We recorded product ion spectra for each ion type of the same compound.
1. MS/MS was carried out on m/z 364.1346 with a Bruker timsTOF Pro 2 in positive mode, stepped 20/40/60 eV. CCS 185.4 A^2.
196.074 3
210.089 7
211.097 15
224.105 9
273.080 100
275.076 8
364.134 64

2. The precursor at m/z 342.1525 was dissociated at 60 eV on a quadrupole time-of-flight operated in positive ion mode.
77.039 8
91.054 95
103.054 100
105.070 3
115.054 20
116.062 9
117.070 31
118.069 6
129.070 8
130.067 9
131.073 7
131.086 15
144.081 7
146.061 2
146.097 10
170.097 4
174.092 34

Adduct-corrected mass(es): 341.1454 from 364.1346 as [M+Na]+; 341.1452 from 342.1525 as [M+H]+.
Formula: C20H23NO2S
Fragments: from the [M+H]+ precursor, 174.092 C11H12NO+; 117.070 C9H9+; 115.054 C9H7+; 103.054 C8H7+; 91.054 C7H7+
Smiles: O=C(NCCS(=O)Cc1ccccc1)C1(c2ccccc2)CCC1
